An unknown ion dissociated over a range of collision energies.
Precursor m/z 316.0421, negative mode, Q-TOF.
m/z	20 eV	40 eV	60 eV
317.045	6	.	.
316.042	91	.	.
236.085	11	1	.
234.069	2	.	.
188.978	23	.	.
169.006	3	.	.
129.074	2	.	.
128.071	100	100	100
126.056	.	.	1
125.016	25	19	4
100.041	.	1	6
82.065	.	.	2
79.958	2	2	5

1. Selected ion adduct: [M-H]-
2. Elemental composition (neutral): C13H16ClNO4S
3. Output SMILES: CC1CCC(C(=O)O)N1S(=O)(=O)Cc1ccccc1Cl
